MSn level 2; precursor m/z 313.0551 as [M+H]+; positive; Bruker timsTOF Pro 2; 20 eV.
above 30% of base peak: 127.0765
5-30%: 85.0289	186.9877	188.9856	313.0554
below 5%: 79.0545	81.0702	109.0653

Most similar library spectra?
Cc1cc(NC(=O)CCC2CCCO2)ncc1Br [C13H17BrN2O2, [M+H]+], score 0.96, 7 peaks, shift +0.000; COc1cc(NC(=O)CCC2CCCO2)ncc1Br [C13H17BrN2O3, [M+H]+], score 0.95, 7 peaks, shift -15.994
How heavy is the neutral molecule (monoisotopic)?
312.0473
State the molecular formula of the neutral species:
C13H17BrN2O2
What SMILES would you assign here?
Cc1cnc(NC(=O)CCC2CCCO2)c(Br)c1
Molecule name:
N-(3-bromo-5-methylpyridin-2-yl)-3-(oxolan-2-yl)propanamide
